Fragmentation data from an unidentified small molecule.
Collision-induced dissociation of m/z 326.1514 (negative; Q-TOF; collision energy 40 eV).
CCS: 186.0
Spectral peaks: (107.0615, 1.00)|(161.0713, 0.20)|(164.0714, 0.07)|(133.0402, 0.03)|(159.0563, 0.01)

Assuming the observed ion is [M-H]-, M is 326.1514 + 1.0073 = 327.1587 Da.
For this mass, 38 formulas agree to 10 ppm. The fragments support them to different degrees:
C11H21N9OS -0.9 ppm, 100%
C18H21N3O3 +1.2 ppm, 100%
C15H22FN3O4 -2.3 ppm, 100%
C13H22ClN7O +3.8 ppm, 100%
C14H17N9O +9.4 ppm, 100%
Fragments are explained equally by C18H21N3O3 and C14H17N9O; identified formula C18H21N3O3 (+1.2 ppm, RDBE 10).
Peak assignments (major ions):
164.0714 C9H10NO2-, loss of C9H10N2O
161.0713 C9H9N2O-, loss of C9H11NO2
107.0615 C6H7N2-, loss of C12H13NO3
Substructure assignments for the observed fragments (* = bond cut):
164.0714 *NC(=O)c1ccc(OCC)cc1
161.0713 *CCC(=O)Nc1ccc(C)cn1
107.0615 *Nc1ccc(C)cn1
Final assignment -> 3-[(4-ethoxyphenyl)formamido]-N-(5-methylpyridin-2-yl)propanamide, C18H21N3O3, CCOc1ccc(C(=O)NCCC(=O)Nc2ccc(C)cn2)cc1
